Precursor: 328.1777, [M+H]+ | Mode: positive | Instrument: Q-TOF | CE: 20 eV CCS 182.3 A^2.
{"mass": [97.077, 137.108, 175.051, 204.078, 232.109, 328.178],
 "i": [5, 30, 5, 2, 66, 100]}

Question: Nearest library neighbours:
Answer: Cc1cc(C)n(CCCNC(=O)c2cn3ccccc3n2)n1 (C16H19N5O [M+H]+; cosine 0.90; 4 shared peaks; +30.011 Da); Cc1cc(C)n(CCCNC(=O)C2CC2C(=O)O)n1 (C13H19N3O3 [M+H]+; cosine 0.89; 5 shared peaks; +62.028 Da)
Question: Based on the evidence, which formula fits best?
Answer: C17H21N5O2
Question: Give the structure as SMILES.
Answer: Cc1cc(C(=O)NCCCn2nc(C)cc2C)c2c(C)noc2n1
